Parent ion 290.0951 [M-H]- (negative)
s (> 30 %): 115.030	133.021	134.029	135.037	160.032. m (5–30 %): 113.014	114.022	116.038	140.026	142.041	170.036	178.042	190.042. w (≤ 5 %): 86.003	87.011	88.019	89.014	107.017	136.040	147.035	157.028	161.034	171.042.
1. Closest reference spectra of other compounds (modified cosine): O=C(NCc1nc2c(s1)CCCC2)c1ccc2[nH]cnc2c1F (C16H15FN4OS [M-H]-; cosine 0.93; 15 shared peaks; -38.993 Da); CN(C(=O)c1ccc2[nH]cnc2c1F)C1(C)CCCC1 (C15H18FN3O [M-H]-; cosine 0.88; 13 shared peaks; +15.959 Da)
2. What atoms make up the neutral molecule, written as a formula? C14H14FN3O3
3. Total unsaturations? 9
4. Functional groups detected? ester, amide, methoxy, benzene ring, imidazole, aryl fluoride
5. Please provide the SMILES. COC(=O)C1(CNC(=O)c2ccc3[nH]cnc3c2F)CC1
6. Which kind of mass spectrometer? Bruker timsTOF Pro 2
7. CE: 60 eV
8. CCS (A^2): 169.1
